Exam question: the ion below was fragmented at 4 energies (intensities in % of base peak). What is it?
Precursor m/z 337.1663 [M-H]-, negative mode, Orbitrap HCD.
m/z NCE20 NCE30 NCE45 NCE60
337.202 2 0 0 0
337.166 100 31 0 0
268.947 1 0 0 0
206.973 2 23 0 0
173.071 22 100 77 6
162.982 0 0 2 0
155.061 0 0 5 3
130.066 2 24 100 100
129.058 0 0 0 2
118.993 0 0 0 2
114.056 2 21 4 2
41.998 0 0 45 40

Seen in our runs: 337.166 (C19H21N4O2-) tops the low-energy scan, 130.066 (C9H8N-) tops the high-energy scan.
1. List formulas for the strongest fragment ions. 173.071 C10H9N2O-, 130.066 C9H8N-, 41.998 CNO-
2. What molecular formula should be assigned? C19H22N4O2
3. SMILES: Cc1ccc2[nH]c(C(=O)NC3CCCc4c3cnn4CCO)cc2c1
